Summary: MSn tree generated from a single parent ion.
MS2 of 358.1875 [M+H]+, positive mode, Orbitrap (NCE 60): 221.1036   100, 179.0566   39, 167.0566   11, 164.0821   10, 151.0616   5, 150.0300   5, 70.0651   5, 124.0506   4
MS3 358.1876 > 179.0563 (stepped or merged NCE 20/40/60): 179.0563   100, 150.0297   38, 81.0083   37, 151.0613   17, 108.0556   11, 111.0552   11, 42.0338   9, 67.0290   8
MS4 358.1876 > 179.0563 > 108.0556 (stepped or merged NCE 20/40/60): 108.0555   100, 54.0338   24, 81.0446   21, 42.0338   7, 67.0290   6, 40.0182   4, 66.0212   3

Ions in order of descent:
C18H24N5O3+ -(C11H17NO)-> C7H7N4O2+ -(C2HNO2)-> C5H6N3+
{"formula": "C18H23N5O3", "smiles": "COc1ccc(NC(=O)Nc2cnc(OC)nc2N2CCCC2)c(C)c1"}
